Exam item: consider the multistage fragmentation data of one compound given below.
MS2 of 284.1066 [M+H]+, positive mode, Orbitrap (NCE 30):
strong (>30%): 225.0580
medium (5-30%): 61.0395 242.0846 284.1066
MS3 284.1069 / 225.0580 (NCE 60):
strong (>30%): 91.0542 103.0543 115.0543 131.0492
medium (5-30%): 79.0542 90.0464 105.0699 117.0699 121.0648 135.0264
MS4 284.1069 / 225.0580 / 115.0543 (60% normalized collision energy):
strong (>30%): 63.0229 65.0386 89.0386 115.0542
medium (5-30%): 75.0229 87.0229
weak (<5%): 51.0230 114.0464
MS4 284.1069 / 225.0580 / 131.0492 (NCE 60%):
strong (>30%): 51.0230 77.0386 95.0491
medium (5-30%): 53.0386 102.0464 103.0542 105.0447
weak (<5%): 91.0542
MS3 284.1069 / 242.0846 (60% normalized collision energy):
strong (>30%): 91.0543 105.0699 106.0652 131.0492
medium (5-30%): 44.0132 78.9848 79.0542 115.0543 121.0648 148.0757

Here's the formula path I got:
C12H18N3O3S+, minus CH5N3 gives C11H13O3S+, minus C2H6O3S gives C9H7+
C12H18N3O3S+, minus CH2N2 gives C11H16NO3S+
{"formula": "C12H17N3O3S", "smiles": "CC(C)c1ccc(C(=O)N=C(N)N)cc1S(C)(=O)=O"}
